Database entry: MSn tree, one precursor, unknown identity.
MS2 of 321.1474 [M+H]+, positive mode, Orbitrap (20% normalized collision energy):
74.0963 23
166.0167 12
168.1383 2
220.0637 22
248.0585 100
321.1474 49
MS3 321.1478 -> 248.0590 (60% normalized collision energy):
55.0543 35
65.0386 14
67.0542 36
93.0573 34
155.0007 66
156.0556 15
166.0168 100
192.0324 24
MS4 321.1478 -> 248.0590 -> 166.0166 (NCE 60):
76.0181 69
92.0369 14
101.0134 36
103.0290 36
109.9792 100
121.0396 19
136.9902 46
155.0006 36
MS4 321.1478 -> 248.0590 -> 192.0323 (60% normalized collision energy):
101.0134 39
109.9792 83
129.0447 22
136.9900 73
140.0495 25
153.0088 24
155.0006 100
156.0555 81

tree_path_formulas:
C16H22ClN4O+ -(C4H11N)-> C12H11ClN3O+ -(C5H6O)-> C7H5ClN3+
C16H22ClN4O+ -(C4H11N)-> C12H11ClN3O+ -(C3H4O)-> C9H7ClN3+
FORMULA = C16H21ClN4O
SMILES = CC(C)N(C)C(=O)C1CCN(c2ncc(C#N)cc2Cl)CC1
